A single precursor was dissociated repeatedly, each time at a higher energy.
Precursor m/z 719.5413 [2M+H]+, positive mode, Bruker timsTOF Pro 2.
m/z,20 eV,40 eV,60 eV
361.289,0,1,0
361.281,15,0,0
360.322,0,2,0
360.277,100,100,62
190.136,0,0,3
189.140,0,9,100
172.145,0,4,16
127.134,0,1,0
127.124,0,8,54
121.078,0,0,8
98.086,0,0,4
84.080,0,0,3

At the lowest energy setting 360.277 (C20H34N5O+) is the base peak; at the highest, 189.140 (C12H17N2+) is.
1. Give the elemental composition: C20H33N5O
2. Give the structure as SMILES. CC(C(=O)NC1CCCc2cn(C3CCCC3)nc21)N1CCN(C)CC1
